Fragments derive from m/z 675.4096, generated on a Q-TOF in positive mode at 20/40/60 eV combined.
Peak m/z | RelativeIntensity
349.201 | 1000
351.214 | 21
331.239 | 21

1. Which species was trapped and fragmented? [2M+Na]+
2. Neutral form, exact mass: 326.2107
3. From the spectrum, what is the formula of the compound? C19H26N4O
4. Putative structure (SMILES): Cc1ccc(CN(CC(=O)Nc2c(C)nn(C)c2C)C2CC2)cc1
